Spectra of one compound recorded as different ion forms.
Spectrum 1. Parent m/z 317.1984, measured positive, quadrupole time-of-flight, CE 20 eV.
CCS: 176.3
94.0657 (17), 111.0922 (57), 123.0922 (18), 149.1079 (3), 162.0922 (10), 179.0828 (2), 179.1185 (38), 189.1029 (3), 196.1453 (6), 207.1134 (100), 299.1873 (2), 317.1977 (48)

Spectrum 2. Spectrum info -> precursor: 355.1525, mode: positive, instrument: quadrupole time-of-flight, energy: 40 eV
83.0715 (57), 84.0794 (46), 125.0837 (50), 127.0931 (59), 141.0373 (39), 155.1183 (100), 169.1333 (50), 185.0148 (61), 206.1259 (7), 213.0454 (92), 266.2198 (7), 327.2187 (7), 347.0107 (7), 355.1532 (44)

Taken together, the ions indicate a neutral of 316.1911 from 317.1984 as [M+H]+, 316.1893 from 355.1525 as [M+K]+.
{"formula": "C17H24N4O2", "fragments": "from the [M+K]+ precursor, 169.1333 C9H17N2O+, 155.1183 C8H15N2O+, 84.0794 C5H10N+, 83.0715 C5H9N+", "name": "2-(1H-pyrrol-1-yl)-N-[(2R,3S)-2-(1,3,5-trimethyl-1H-pyrazol-4-yl)oxolan-3-yl]propanamide", "smiles": "Cc1nn(C)c(C)c1C1OCCC1NC(=O)C(C)n1cccc1"}
